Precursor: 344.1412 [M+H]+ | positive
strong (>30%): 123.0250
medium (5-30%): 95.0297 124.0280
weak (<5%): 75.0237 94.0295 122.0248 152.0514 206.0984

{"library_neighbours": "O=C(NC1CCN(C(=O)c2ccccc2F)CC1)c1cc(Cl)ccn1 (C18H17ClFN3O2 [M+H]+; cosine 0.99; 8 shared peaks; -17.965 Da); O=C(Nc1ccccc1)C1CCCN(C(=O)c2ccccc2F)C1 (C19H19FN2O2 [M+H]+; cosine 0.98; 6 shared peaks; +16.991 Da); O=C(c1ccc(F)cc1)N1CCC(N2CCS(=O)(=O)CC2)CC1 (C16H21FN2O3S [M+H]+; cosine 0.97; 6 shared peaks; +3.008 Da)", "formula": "C18H18FN3O3", "precursor_ion": "C18H19FN3O3+", "fragments": "206.0984 C12H13FNO+, 123.0250 C7H4FO+, 95.0297 C6H4F+", "smiles": "O=C(NC1CCN(C(=O)c2ccccc2F)CC1)c1ncccc1O", "name": "N-[1-(2-fluorobenzoyl)piperidin-4-yl]-3-hydroxypyridine-2-carboxamide", "instrument": "Bruker timsTOF Pro 2", "collision_energy": "40 eV", "ccs": "171.7"}
